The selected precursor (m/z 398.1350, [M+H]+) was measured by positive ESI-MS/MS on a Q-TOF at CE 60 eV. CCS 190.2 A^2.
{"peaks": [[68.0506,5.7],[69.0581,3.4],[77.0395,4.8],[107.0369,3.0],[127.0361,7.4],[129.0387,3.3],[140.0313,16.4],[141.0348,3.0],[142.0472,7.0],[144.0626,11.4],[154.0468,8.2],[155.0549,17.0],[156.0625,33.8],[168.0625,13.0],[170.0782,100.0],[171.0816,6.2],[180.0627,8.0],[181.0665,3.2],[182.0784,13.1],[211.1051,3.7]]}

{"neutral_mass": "397.1272", "formula": "C18H21F2N3O3S", "rdbe": "9", "smiles": "CCOc1ccc(S(=O)(=O)N2CCCN(c3ccc(F)c(F)c3)CC2)cn1", "name": "1-(3,4-difluorophenyl)-4-[(6-ethoxypyridin-3-yl)sulfonyl]-1,4-diazepane"}
